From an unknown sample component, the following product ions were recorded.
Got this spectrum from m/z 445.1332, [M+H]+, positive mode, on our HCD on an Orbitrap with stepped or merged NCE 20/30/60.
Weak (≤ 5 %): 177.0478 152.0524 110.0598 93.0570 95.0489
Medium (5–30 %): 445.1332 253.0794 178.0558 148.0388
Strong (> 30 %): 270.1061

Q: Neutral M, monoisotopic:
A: 444.1256
Q: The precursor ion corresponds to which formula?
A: C24H21N4O3S+
Q: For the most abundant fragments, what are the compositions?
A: 270.1061 C15H16N3S+, 253.0794 C15H13N2S+, 178.0558 C9H10N2S+, 177.0478 C9H9N2S+, 148.0388 C8H6NO2+
Q: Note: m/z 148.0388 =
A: C8H6NO2+
Q: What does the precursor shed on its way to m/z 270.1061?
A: C9H5NO3
Q: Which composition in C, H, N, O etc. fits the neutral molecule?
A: C24H20N4O3S
Q: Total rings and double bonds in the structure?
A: 17
Q: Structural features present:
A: amide, benzene ring, pyridine, thiazole
Q: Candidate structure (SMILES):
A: c1(=O)oc2ccccc2n1CC(=O)N(Cc1ccccn1)c1nc2c(C)c(C)ccc2s1
